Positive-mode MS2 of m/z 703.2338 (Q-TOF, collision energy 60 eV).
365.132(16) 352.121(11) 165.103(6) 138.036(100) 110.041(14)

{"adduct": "[2M+H]+", "formula": "C18H14FN5O2", "fragments": "352.121 C18H15FN5O2+", "smiles": "Cc1cnc(F)c(-c2nc(-c3cccc(-n4c(C)c[nH]c4=O)c3)no2)c1"}
